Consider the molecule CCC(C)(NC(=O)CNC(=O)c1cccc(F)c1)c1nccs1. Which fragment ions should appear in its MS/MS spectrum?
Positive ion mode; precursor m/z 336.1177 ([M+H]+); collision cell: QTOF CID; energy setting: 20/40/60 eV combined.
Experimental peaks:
over 30% | 140.054
5 to 30% | 98.007; 99.015; 123.025 [C7H4FO+]; 125.030; 336.119 [C16H19FN3O2S+]
up to 5% | 95.030 [C6H4F+]; 112.022; 124.023; 180.046 [C9H7FNO2+]
